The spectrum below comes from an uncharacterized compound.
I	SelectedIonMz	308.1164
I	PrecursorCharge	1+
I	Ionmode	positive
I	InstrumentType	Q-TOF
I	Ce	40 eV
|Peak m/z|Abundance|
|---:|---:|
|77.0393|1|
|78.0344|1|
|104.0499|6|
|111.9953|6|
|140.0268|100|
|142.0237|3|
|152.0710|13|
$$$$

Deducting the [M+H]+ adduct from the precursor gives 308.1164 - 1.0073 = 307.1091 Da.
42 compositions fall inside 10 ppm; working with C15H18ClN3O2 (+1.2 ppm; RDBE 8).
Given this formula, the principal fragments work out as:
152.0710 C8H10NO2+, loss of C7H9ClN2
140.0268 C7H7ClN+, loss of C8H12N2O2
111.9953 C5H3ClN+, loss of C10H16N2O2
104.0499 C7H6N+, loss of C8H13ClN2O2
The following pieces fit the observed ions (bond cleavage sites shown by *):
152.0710 *C(=O)c1cc(C(C)(C)C)on1
140.0268 *C(C)c1ccc(Cl)cn1
111.9953 *c1ccc(Cl)cn1
104.0499 *c1ccc(C(*)C)nc1
The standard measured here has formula C15H18ClN3O2 and structure c1(C(C)(C)C)cc(C(=O)NC(C)c2ccc(Cl)cn2)no1.
